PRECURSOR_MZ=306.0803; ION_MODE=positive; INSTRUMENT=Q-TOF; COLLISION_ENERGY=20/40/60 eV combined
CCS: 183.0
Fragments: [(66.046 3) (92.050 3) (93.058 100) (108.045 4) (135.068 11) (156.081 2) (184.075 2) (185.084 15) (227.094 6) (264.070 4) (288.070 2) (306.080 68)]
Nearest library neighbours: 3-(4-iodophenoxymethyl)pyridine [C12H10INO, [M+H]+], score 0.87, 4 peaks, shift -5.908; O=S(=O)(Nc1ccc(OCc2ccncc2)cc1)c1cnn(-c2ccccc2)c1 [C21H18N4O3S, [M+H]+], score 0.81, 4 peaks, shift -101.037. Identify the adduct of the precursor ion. [M+H]+. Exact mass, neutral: 305.0722. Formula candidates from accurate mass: C8H12F5N5S (-1.1 ppm), C7H15Cl2F2N7 (-1.3 ppm), C15H15NO4S (+2.8 ppm), C6H14F3N7S2 (+8.5 ppm); 53 CHNOPSFCl formulas within 10 ppm. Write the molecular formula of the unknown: C15H15NO4S. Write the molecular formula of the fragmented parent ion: C15H16NO4S+. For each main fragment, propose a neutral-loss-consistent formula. 264.070 C13H14NO3S+; 227.094 C14H13NO2+; 185.084 C12H11NO+; 135.068 C8H9NO+; 108.045 C6H6NO+; 93.058 C6H7N+; 92.050 C6H6N+; 66.046 C5H6+. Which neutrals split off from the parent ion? C2H2O (ketene) to 264.070. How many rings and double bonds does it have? 9. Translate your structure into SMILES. CC(=O)Nc1ccc(Oc2ccc(S(C)(=O)=O)cc2)cc1.
